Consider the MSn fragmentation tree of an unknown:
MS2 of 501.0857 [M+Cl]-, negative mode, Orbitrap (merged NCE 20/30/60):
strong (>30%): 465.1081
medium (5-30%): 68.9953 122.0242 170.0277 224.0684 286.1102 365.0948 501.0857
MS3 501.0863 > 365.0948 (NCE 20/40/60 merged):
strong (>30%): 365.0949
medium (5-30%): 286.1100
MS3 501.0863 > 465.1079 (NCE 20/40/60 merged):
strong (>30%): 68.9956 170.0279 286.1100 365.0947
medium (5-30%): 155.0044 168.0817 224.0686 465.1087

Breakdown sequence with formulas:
C22H21ClF3N2O4S- -(ClH)-> C22H20F3N2O4S-
formula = C22H21F3N2O4S
smiles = Cc1c(C(=O)Nc2ccc(S(C)(=O)=O)cc2)cn(CCO)c1-c1ccccc1C(F)(F)F
name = Esaxerenone
